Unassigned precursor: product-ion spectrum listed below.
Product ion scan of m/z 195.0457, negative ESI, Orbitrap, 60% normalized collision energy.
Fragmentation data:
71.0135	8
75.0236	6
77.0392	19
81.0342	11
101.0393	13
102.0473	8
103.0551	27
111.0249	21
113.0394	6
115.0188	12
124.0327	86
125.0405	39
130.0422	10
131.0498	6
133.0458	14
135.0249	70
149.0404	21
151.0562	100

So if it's [M-H]-, the molecule itself is 195.0457 + 1.0073 = 196.0530 Da.
5 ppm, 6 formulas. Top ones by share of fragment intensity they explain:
C6H8N6S -0.7 ppm, 5%
C5H10ClFN4O +1.3 ppm, 70%
C7H14Cl2N2 -2.2 ppm, 5%
C13H8O2 +2.8 ppm, 27%
C10H9FO3 -3.0 ppm, 100%
m/z 151.0562 -> C9H8FO- (from C10H9FO3); no match within C5H10ClFN4O.
Consensus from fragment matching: C10H9FO3 (-3.0 ppm error, RDBE 6).
Fragment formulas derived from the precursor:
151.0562 C9H8FO-, loss of carbon dioxide (CO2)
149.0404 C9H6FO-, loss of formic acid (or H2O + CO) (CH2O2)
135.0249 C8H4FO-, loss of C2H4O2
133.0458 C9H6F-, loss of CH2O3
125.0405 C7H6FO-, loss of C3H2O2
124.0327 C7H5FO-, loss of C3H3O2
111.0249 C6H4FO-, loss of C4H4O2
103.0551 C8H7-, loss of C2HFO3
77.0392 C6H5-, loss of C4H3FO3
Substructures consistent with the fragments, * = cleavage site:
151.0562 *C1CCc2cc(F)ccc2O1
149.0404 *C1CCc2cc(F)ccc2O1
135.0249 *CCc1cc(F)ccc1O*
125.0405 *Cc1cc(F)ccc1O*
This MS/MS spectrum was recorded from O=C(O)C1CCc2cc(F)ccc2O1, which has the formula C10H9FO3.
